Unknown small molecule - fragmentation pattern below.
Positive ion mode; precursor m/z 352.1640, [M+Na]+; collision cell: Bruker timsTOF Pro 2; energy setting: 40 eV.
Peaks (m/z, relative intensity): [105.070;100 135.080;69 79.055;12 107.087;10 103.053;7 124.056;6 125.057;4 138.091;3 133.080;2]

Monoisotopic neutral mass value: 329.1739
Write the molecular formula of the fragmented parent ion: C18H23N3NaO3+
Formula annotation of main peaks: 135.080 C9H11O+; 107.087 C8H11+; 105.070 C8H9+; 103.053 C8H7+; 79.055 C6H7+
m/z 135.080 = C9H11O+
Fragment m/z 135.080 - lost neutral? C9H12N3NaO2
Composition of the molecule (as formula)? C18H23N3O3
Degrees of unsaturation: 9
Substructures: amide, methoxy, benzene ring, pyrrolidine
Assigned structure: c1(C2CCN(C(=O)CC)C2)nc(Cc2cc(C)ccc2OC)no1
